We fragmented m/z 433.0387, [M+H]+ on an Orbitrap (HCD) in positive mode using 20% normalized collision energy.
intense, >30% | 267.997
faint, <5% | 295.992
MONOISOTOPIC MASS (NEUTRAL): 432.0321
Molecular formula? C19H17BrN2O5
Assign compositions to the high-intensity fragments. 267.997 C11H11BrNO2+
Loss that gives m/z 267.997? C8H7NO3
What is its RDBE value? 12
Structure, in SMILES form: COC(=O)N1CCc2ccc(Br)cc2C1C(=O)Nc1ccc2c(c1)OCO2
